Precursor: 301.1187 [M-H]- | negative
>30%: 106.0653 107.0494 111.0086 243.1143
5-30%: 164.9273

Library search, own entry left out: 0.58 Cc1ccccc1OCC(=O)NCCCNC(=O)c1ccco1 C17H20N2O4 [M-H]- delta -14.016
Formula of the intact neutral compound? C16H18N2O4
Identify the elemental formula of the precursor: C16H17N2O4-
Equivalents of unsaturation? 9
What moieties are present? amide, benzene ring, furan
Any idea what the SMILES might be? Cc1ccc(OCC(=O)NCCNC(=O)c2ccco2)cc1
Which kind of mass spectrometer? Orbitrap ID-X
Collision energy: merged NCE 20/30/60
